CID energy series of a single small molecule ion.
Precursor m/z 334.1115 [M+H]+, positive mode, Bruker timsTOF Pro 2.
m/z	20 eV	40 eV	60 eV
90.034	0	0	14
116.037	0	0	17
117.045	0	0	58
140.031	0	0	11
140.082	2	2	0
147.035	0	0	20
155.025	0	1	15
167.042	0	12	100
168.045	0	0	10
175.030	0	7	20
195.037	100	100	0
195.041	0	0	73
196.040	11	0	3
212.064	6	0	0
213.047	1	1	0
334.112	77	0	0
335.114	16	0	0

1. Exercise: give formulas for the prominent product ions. 167.042 C8H5F2N2+; 147.035 C8H4FN2+; 117.045 C7H5N2+
2. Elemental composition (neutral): C15H13F2N5O2
3. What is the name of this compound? 5-{5-[2-(difluoromethyl)-1H-1,3-benzodiazol-4-yl]-1,2,4-oxadiazol-3-yl}piperidin-2-one
4. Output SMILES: O=C1CCC(c2noc(-c3cccc4[nH]c(C(F)F)nc34)n2)CN1
